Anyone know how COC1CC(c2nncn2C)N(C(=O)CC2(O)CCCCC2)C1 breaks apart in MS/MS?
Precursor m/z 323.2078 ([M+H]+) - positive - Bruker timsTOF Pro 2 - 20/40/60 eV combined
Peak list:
# Tall, 30-100%
305.1977 84.0560 183.1248
# Medium, 5-30%
100.0761 323.2085 222.1496 225.1351 190.1235 123.0808 95.0859
# Short, 0-5%
68.0498
Ion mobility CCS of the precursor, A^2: 175.1
